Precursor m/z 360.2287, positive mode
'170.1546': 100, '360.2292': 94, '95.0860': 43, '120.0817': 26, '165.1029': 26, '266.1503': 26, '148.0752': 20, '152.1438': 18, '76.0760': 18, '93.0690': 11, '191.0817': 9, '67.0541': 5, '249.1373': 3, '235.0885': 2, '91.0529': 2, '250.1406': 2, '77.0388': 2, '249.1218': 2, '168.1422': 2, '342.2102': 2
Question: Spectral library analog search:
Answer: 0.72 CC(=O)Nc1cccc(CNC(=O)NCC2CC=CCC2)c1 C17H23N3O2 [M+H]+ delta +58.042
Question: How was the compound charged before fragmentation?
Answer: [M+H]+
Question: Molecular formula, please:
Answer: C20H29N3O3
Question: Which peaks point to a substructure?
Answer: 91.0529 = benzyl/tropylium, 77.0388 = phenyl
Question: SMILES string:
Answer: CNC(=O)c1ccc(CNC(=O)N2CC(C)OC3(CCCCC3)C2)cc1
Question: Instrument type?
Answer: Bruker timsTOF Pro 2
Question: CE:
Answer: 20/40/60 eV combined
Question: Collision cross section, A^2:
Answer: 196.5
